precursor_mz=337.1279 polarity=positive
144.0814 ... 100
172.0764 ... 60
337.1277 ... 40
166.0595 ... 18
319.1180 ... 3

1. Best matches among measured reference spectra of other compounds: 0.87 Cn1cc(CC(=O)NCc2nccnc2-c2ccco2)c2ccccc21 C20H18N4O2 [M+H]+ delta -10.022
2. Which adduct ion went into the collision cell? [M+H]+
3. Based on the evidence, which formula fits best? C16H15F3N4O
4. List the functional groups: amide; benzene ring; indole; pyrazole; trifluoromethyl
5. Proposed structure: c1(C)c(C(F)(F)F)n[nH]c1NC(=O)Cc1c[nH]c2cccc(C)c12
6. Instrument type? Bruker timsTOF Pro 2
7. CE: 20 eV
8. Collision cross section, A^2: 171.2
